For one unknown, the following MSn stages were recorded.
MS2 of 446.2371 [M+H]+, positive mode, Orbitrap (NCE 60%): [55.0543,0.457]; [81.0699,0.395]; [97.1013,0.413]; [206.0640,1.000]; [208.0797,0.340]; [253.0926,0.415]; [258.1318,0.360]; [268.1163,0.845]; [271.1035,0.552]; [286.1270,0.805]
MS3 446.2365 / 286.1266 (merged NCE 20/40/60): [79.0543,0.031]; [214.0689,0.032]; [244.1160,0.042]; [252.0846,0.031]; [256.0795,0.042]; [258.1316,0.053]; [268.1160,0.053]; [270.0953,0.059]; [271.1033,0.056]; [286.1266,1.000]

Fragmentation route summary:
C25H36NO4S+, minus C8H16O3 gives C17H20NOS+
formula: C25H35NO4S
class: Thiophenes / Thiophene carboxylic acids and derivatives
name: Lomibuvir
smiles: s1c(C#CC(C)(C)C)cc(N(C(=O)C2CCC(C)CC2)C2CCC(O)CC2)c1C(=O)O
